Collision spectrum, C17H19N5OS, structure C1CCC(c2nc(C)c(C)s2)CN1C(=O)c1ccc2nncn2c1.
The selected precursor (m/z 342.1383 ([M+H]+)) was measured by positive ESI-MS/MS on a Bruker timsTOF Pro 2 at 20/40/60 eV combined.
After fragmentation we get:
91.029 5
96.056 6
118.040 5
119.024 12
119.048 2
120.056 10
126.038 3
127.045 2
140.054 7
146.035 37
148.051 12
151.046 2
163.062 3
164.054 4
165.061 8
167.072 3
168.084 4
180.085 23
195.095 3
342.139 100
CCS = 182.8
